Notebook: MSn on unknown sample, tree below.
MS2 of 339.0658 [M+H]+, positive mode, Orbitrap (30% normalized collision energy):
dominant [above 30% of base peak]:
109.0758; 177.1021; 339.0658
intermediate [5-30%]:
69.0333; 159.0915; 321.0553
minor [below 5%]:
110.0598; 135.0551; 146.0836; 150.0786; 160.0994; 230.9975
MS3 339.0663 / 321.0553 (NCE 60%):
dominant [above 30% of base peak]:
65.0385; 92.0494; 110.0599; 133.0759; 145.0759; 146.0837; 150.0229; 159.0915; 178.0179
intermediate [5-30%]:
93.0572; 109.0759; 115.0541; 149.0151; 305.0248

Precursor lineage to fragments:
C16H17Cl2N2O2+, minus H2O gives C16H15Cl2N2O+
Q: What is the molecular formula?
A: C16H16Cl2N2O2
Q: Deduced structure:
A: Cc1ccc(NC(=O)CCCOc2ccc(Cl)cc2Cl)nc1
